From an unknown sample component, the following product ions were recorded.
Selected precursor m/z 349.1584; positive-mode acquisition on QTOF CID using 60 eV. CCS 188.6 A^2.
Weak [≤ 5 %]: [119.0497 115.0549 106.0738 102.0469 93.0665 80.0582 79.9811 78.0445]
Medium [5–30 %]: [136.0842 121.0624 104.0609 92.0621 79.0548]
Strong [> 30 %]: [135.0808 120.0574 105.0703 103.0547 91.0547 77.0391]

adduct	[M+H]+
neutral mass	348.1508
formula	C18H24N2O3S
groups	methoxy; tertiary amine; sulfonamide; benzene ring
smiles	COc1cc(CN(C)C(C)c2ccc(S(N)(=O)=O)cc2)ccc1C
